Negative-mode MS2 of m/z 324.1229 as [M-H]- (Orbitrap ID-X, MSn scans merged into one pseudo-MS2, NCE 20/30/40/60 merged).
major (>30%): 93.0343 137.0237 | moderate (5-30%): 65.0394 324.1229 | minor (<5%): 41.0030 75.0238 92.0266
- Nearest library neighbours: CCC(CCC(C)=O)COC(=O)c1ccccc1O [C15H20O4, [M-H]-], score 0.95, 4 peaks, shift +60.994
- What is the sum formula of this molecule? C19H19NO4
- Deduced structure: c1cc(OCCNC(=O)C2CCc3ccccc32)ccc1C(=O)O
